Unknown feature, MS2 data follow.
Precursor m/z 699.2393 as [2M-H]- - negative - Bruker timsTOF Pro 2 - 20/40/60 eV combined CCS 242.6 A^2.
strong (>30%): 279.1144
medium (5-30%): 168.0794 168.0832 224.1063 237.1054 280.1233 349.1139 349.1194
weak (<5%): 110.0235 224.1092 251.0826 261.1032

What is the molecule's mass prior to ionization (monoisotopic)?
350.1242
Ion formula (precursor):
C36H33F6N4O4-
Determine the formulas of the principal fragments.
279.1144 C17H15N2O2-
Determine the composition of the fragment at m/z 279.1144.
C17H15N2O2-
Molecular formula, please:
C18H17F3N2O2
Hydrogen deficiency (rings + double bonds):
10
Substructures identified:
amide, alcohol, benzene ring, pyridine, pyrrolidine, trifluoromethyl
Identify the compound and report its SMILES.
Cc1ccc(-c2cncc(C(=O)N3CCC(O)(C(F)(F)F)C3)c2)cc1
